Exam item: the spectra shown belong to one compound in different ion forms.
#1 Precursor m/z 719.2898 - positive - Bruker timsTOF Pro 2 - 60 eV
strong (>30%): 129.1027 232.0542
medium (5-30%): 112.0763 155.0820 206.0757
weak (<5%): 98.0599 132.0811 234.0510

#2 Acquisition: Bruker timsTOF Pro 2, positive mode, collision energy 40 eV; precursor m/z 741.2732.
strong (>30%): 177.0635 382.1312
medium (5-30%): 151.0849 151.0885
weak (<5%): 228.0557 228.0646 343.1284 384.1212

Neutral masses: 359.1413 from 719.2898 as [2M+H]+, 359.1420 from 741.2732 as [2M+Na]+.
formula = C17H21N5O2S
fragments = from the [2M+Na]+ precursor, 177.0635 C7H10N2NaO2+, 151.0849 C6H12N2NaO+
name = 3-[5-(3,5-dimethylphenyl)-1,3,4-thiadiazol-2-yl]-1-(1-methyl-6-oxopiperidin-3-yl)urea
smiles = C(=O)(Nc1nnc(-c2cc(C)cc(C)c2)s1)NC1CCC(=O)N(C)C1
